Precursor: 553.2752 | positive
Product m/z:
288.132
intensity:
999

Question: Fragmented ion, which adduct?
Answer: [2M+Na]+
Question: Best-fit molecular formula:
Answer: C13H19N3O3
Question: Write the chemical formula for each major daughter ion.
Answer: 288.132 C13H19N3NaO3+
Question: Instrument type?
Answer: Bruker timsTOF Pro 2
Question: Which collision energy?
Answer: 20 eV
Question: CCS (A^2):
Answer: 236.4
